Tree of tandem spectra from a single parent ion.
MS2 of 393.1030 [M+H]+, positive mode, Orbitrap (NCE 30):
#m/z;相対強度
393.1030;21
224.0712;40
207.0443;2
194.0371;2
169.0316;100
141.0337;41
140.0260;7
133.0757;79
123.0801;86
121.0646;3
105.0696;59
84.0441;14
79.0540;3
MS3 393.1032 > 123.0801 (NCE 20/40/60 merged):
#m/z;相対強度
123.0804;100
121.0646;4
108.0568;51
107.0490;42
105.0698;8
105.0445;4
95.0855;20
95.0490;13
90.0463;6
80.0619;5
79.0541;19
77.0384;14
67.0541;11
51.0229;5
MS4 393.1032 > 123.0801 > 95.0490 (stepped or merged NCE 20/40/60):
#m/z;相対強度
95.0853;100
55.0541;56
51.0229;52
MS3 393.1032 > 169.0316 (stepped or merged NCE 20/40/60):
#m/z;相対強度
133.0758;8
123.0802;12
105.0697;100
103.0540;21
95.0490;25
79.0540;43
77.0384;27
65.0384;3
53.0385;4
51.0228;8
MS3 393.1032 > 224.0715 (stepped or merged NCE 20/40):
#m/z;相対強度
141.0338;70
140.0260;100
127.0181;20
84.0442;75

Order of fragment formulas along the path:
C19H22ClN2O3S+ -(C11H13ClN2O)-> C8H9O2S+
Question: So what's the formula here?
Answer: C19H21ClN2O3S
Question: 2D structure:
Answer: Cc1ccc(S(=O)(=O)NCC2CC(=O)N(c3ccc(Cl)cc3)C2)c(C)c1
